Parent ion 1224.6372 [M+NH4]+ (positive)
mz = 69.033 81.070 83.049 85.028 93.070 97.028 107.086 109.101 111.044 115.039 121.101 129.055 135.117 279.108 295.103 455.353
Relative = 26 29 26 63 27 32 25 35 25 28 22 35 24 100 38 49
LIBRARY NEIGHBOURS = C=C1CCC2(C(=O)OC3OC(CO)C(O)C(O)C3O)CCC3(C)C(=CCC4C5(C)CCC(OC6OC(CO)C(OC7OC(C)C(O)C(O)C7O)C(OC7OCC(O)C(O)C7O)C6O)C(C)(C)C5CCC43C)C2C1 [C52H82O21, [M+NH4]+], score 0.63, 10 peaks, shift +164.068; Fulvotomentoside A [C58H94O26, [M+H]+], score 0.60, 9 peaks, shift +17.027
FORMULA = C58H94O26
FRAGMENTS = 455.353 C30H47O3+, 109.101 C8H13+, 85.028 C4H5O2+
CLASS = Prenol lipids / Triterpenoids
SMILES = CC(C)=CC1CC(C)(O)C2C3CCC4C5(C)CCC(OC6OCC(O)C(OC7OC(COC8OC(CO)C(O)C(O)C8O)C(O)C(O)C7OC7OCC(O)C(O)C7O)C6OC6OC(C)C(O)C(O)C6O)C(C)(C)C5CCC4(C)C34COC2(C4)O1
NAME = Jujuboside A
INSTRUMENT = Orbitrap ID-X, MSn scans merged into one pseudo-MS2
COLLISION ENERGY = stepped or merged NCE 15/20/40/60
